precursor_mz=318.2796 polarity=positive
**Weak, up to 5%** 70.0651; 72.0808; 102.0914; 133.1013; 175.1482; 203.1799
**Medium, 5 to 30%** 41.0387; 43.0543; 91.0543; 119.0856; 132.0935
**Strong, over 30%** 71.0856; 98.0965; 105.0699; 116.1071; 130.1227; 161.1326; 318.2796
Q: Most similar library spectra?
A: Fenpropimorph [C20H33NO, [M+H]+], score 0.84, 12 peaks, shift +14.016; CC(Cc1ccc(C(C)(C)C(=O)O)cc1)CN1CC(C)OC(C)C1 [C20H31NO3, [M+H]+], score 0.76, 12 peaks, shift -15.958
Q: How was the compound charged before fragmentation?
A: [M+H]+
Q: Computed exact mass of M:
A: 317.2719
Q: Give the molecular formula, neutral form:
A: C21H35NO
Q: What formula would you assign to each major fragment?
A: 161.1326 C12H17+, 130.1227 C7H16NO+, 98.0965 C6H12N+
Q: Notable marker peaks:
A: 91.0543 = benzyl/tropylium
Q: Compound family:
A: Phenylpropanes
Q: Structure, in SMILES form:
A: c1cc(CC(C)CN2CC(C)OC(C)C2)ccc1C(C)(C)CC
Q: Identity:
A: Amorolfine
Q: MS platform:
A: Orbitrap ID-X
Q: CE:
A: NCE 45
